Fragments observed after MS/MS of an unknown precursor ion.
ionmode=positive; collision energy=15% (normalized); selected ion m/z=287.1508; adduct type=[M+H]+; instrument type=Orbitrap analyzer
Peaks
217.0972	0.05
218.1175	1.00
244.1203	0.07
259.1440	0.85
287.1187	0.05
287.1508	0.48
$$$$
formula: C15H18N4O2
smiles: COc1ccc2c(c1)CCCCN2C(=O)c1cn(C)nn1
name: 7-methoxy-1-(1-methyl-1H-1,2,3-triazole-4-carbonyl)-2,3,4,5-tetrahydro-1H-1-benzazepine
